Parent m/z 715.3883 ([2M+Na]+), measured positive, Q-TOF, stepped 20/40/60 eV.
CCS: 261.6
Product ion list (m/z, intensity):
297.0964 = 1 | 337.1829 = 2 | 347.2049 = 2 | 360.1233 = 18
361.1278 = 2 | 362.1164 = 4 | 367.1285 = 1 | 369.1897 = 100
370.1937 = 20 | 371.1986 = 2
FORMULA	C18H26N4O3
PRECURSOR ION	C36H52N8NaO6+
FRAGMENTS	369.1897 C18H26N4NaO3+
SMILES	CCOC(C(=O)N1CCC(n2c(=O)[nH]c3cccnc32)CC1)C(C)C
